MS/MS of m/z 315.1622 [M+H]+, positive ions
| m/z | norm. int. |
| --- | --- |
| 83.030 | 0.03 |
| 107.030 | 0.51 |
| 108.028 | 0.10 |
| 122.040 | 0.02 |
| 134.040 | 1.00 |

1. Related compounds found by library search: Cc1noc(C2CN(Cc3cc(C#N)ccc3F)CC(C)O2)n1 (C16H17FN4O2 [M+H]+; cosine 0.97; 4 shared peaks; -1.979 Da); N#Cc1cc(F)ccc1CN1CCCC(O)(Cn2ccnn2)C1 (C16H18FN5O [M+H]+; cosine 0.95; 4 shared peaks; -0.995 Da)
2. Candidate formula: C17H19FN4O
3. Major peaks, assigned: 134.040 C8H5FN+; 107.030 C7H4F+
4. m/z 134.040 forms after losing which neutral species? C9H15N3O
5. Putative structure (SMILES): Cn1cc(OC2CCCC2NCc2ccc(C#N)cc2F)cn1
6. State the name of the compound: 3-fluoro-4-({[(1S,2R)-2-[(1-methyl-1H-pyrazol-4-yl)oxy]cyclopentyl]amino}methyl)benzonitrile
7. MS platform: Bruker timsTOF Pro 2
8. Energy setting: 60 eV
9. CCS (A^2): 180.1
